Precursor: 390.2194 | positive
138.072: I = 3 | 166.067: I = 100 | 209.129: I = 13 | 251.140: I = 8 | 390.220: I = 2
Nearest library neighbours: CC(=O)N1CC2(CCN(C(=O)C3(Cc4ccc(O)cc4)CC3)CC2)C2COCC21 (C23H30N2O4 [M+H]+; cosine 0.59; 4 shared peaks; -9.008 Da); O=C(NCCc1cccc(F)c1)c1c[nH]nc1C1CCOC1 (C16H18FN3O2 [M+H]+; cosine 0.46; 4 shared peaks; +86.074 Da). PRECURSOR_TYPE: [M+H]+. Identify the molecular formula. C21H28FN3O3. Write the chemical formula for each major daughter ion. 251.140 C13H19N2O3+, 166.067 C9H9FNO+, 138.072 C8H9FN+. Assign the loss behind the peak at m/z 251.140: C8H10FN. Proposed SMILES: CC(=O)N1CC2(CCN(C(=O)c3ccc(N(C)C)c(F)c3)CC2)C2COCC21. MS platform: Bruker timsTOF Pro 2. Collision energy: 40 eV. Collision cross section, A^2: 196.9.
